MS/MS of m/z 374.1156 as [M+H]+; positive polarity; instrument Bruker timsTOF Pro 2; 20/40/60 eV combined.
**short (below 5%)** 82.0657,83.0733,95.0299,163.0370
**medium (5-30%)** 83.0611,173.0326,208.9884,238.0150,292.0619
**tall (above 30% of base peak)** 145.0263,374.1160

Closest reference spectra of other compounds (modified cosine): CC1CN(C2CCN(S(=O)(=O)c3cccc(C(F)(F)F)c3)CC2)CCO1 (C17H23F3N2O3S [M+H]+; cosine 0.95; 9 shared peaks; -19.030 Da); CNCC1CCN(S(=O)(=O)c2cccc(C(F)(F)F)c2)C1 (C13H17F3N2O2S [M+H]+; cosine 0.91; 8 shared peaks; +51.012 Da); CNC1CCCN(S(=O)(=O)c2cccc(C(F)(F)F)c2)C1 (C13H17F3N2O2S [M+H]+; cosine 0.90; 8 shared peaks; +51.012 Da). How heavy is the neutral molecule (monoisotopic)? 373.1072. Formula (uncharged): C16H18F3N3O2S. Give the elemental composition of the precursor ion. C16H19F3N3O2S+. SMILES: Cc1cncn1C1CCN(S(=O)(=O)c2ccc(C(F)(F)F)cc2)CC1.
